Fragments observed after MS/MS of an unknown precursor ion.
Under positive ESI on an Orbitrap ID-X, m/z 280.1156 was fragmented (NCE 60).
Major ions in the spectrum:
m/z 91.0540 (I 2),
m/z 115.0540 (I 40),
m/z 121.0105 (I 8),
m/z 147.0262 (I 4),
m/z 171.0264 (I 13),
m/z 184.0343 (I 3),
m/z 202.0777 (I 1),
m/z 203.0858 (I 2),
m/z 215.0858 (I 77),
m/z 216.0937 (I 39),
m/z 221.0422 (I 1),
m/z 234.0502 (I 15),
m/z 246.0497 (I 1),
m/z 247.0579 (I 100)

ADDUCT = [M+H]+
FORMULA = C18H17NS
GROUPS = secondary amine, benzene ring
SMILES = CNCc1ccccc1Sc1cccc2ccccc12
NAME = IFN alpha-IFNAR-IN-1
